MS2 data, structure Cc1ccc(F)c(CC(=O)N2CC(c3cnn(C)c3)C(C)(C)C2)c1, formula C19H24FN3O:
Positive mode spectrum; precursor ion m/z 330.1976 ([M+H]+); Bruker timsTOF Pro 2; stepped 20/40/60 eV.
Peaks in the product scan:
77.0387 (3), 83.0603 (3), 95.0604 (34), 98.0966 (5), 103.0544 (4), 123.0608 (43), 151.1234 (17), 163.1235 (9), 180.1500 (6), 330.1980 (100)
Collision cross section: 182.6
